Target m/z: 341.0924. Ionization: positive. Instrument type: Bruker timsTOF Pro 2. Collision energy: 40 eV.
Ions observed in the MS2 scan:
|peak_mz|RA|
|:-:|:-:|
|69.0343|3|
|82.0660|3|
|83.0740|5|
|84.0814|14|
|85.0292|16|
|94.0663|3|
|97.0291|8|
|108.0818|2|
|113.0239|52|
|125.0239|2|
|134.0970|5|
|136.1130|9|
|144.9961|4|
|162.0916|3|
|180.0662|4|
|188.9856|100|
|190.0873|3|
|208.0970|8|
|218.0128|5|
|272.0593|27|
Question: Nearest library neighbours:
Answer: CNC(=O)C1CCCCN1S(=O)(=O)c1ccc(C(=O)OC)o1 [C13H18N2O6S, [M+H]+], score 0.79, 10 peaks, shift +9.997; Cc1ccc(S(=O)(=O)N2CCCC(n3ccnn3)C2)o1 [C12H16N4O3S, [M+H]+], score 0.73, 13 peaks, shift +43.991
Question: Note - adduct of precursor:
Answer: [M+H]+
Question: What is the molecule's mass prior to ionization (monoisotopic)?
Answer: 340.0841
Question: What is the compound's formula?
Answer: C13H16N4O5S
Question: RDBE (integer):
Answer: 8
Question: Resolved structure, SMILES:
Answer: Cc1cc(S(=O)(=O)N2CCCC(n3ccnn3)C2)oc1C(=O)O
